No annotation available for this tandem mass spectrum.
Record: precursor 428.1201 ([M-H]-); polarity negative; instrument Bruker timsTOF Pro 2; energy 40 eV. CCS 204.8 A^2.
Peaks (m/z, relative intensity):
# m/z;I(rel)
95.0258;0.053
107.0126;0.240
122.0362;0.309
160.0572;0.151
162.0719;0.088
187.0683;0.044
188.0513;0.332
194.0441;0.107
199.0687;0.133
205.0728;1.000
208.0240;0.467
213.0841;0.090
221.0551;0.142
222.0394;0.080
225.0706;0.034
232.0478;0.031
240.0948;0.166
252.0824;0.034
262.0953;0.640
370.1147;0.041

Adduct [M-H]- -> M = 428.1201 + 1.0073 = 429.1274 Da
Accurate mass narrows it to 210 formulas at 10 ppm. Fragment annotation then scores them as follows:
C11H22F2N9O3PS +0.4 ppm, 100%
C20H20FN5O3S +0.7 ppm, 100%
C17H21F2N5O4S -2.0 ppm, 100%
Tied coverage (C20H20FN5O3S / C17H21F2N5O4S). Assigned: C20H20FN5O3S | +0.7 ppm | RDBE 13
Main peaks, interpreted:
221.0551 C11H10FN2S-, loss of C9H9N3O3
208.0240 C10H7FNOS-, loss of C10H12N4O2
205.0728 C9H9N4O2-, loss of C11H10FNOS
194.0441 C10H9FNS-, loss of C10H10N4O3
122.0362 C5H4N3O-, loss of C15H15FN2O2S
Structure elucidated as Cc1sc(=O)n(CC(=O)Nc2cnn(CC(=O)NC3CC3)c2)c1-c1ccc(F)cc1; its formula is C20H20FN5O3S.
